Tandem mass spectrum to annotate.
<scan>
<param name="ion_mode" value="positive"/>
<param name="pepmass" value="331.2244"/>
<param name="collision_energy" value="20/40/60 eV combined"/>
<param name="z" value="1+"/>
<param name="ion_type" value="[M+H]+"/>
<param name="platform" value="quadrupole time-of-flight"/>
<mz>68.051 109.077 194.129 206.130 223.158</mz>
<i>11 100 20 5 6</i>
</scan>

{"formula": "C17H26N6O", "smiles": "Cc1n[nH]c(C)c1CNCC1CCC(=O)N(C)C1c1cnn(C)c1"}
